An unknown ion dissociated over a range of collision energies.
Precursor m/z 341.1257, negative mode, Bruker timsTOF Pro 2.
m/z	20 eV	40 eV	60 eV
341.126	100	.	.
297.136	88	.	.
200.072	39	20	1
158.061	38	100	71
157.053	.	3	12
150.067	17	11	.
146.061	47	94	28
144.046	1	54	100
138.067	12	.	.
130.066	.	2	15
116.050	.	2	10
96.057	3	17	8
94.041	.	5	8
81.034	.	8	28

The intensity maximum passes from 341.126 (C17H17N4O4-) at low energy to 144.046 (C9H6NO-) at high energy.
- Adduct: [M-H]-
- Fragment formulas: 297.136 C16H17N4O2-, 200.072 C12H10NO2-, 158.061 C10H8NO-, 157.053 C8H5N4-, 150.067 C7H8N3O-, 146.061 C9H8NO-, 144.046 C9H6NO-, 138.067 C6H8N3O-
- What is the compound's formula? C17H18N4O4
- Top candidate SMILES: N(C(=O)CCC1Cc2ccccc2NC1=O)c1ccn(CC(=O)O)n1
